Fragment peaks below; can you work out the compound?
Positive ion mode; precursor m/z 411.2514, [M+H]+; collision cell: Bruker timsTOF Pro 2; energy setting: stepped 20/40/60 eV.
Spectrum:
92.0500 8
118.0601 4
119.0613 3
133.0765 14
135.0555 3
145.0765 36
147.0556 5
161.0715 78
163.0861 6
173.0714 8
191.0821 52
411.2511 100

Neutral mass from [M+H]+: 411.2514 - 1.0073 = 410.2441 Da.
61 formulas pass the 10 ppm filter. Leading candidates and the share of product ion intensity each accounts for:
C19H31FN6O3 -0.1 ppm, 100%
C22H30N6O2 +2.7 ppm, 100%
C19H34N6O2S -5.5 ppm, 100%
Equally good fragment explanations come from C22H30N6O2 and C19H31FN6O3. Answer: C22H30N6O2, with +2.7 ppm error and RDBE 11.
Working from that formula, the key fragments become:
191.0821 C10H11N2O2+, loss of C12H20N4
173.0714 C10H9N2O+, loss of C12H22N4O
163.0861 C9H11N2O+, loss of C13H20N4O
161.0715 C9H9N2O+, loss of C13H22N4O
147.0556 C8H7N2O+, loss of C14H24N4O
145.0765 C9H9N2+, loss of C13H22N4O2
133.0765 C8H9N2+, loss of C14H22N4O2
Explained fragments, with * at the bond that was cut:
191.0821 *C(=O)c1cccnc1N1CCOCC1
163.0861 *c1cccnc1N1CCOCC1
161.0715 *c1cccnc1N1CCOCC1
133.0765 *c1cc(C)nc(C(C)C)n1
Best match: Cc1cc(N2CCN(C(=O)c3cccnc3N3CCOCC3)CC2)nc(C(C)C)n1 [C22H30N6O2]
